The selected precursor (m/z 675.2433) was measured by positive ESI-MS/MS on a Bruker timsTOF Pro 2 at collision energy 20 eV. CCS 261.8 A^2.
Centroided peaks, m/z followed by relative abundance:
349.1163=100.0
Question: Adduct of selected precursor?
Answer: [2M+Na]+
Question: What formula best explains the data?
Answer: C18H18N2O4
Question: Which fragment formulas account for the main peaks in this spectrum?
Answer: 349.1163 C18H18N2NaO4+
